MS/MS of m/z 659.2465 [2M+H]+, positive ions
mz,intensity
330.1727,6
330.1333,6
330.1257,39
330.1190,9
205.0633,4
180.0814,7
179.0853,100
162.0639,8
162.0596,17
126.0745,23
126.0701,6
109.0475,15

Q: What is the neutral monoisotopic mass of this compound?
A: 329.1209
Q: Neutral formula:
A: C14H20FN3O3S
Q: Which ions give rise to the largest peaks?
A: 180.0814 C10H11FNO+
Q: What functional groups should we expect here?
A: sulfonamide, urea, benzene ring, piperidine, aryl fluoride
Q: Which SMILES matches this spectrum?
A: CS(=O)(=O)N1CCC(NC(=O)NCc2ccccc2F)CC1
Q: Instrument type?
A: Bruker timsTOF Pro 2
Q: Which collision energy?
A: 40 eV
Q: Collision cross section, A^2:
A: 247.3
